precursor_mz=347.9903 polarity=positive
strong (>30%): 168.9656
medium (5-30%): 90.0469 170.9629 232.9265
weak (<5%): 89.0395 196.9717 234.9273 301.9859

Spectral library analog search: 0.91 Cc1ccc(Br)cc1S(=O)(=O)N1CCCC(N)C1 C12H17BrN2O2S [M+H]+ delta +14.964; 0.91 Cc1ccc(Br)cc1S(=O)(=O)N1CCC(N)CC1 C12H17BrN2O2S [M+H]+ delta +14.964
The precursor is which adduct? [M+H]+
Exact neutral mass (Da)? 346.9827
Formula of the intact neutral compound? C12H14BrNO4S
MS2 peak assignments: 232.9265 C7H6BrO2S+, 168.9656 C7H6Br+, 90.0469 C7H6+
In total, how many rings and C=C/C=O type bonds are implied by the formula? 6
Predicted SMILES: Cc1ccc(Br)cc1S(=O)(=O)N1CCCC1C(=O)O
Compound: (2S)-1-(5-bromo-2-methylbenzenesulfonyl)pyrrolidine-2-carboxylic acid
MS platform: Bruker timsTOF Pro 2
CE: 40 eV
CCS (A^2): 162.4
